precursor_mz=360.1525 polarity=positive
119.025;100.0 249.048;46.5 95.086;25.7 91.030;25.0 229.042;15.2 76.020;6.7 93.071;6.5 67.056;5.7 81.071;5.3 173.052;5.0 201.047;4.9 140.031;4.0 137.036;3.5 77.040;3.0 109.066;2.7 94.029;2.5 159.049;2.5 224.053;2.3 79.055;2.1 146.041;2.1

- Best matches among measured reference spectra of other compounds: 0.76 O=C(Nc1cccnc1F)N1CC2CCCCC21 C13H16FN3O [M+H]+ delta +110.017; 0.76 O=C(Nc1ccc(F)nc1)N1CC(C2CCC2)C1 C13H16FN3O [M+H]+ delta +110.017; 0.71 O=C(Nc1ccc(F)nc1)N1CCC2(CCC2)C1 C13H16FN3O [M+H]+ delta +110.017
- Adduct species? [M+H]+
- Formulas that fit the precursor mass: C19H19F2N3O2 (+1.9 ppm), C11H24ClF2N7S (-5.1 ppm), C12H22N7O4P (-5.2 ppm); 72 CHNOPSFCl formulas within 10 ppm
- Determine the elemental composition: C19H19F2N3O2
- Report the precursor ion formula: C19H20F2N3O2+
- Precursor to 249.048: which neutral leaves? C7H13N
- Tentative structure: O=C(Nc1ccnc(Oc2ccc(F)cc2F)c1)N1CCC2CCCC21
- Exam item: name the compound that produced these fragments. N-[2-(2,4-difluorophenoxy)pyridin-4-yl]-octahydrocyclopenta[b]pyrrole-1-carboxamide
- Instrument: Bruker timsTOF Pro 2
- Collision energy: 60 eV
- Collision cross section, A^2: 186.6
